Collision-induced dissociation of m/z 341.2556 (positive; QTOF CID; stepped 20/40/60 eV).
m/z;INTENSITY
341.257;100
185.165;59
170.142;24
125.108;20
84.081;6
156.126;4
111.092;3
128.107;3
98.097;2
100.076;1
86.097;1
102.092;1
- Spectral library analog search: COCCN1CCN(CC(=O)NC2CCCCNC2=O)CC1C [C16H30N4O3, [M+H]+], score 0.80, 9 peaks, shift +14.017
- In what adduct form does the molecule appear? [M+H]+
- Based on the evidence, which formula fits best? C17H32N4O3
- Name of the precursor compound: 1-(4-acetylpiperazin-1-yl)-2-[4-(2-hydroxypropyl)-3-methylpiperazin-1-yl]propan-1-one
- Can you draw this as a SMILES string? CC(=O)N1CCN(C(=O)C(C)N2CCN(CC(C)O)C(C)C2)CC1
